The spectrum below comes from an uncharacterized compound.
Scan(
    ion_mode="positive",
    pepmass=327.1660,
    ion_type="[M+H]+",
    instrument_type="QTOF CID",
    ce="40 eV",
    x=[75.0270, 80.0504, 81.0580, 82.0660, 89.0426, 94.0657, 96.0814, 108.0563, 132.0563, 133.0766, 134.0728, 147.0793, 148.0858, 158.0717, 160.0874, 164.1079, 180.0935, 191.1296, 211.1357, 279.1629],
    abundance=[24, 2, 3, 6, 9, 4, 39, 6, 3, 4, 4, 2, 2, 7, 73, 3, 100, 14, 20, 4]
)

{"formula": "C15H23FN4OS", "smiles": "CSC(C)CC(=O)N(C)CC1CC(F)CN1c1ccncn1"}
